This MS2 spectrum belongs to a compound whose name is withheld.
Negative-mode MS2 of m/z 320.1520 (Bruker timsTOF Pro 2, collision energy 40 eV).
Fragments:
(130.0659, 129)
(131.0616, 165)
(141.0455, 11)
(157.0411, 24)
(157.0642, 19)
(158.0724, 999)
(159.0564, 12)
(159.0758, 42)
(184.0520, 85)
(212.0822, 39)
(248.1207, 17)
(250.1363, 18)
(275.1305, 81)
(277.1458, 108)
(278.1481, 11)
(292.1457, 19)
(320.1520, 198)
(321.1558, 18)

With [M-H]- as the ion type, we get M = 320.1520 + 1.0073 = 321.1593.
Considering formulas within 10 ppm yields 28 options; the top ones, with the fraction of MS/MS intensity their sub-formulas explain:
C18H19N5O +1.0 ppm, 94%
C15H20FN5O2 -2.6 ppm, 89%
C16H24N3O2P -4.2 ppm, 82%
C17H24ClN3O -4.7 ppm, 78%
C15H23N5OS -9.5 ppm, 80%
Fragment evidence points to C18H19N5O; deviation +1.0 ppm, 12 rings plus double bonds.
Fragment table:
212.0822 C12H10N3O-, loss of C6H8N2
184.0520 C10H6N3O-, loss of C8H12N2
158.0724 C9H8N3-, loss of C9H10N2O
131.0616 C8H7N2-, loss of C10H11N3O
130.0659 C9H8N-, loss of C9H10N4O
The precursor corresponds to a C18H19N5O species with structure Cn1ncc2c1CC(C(=O)Nc1cccc(-c3cn[nH]c3)c1)CC2.
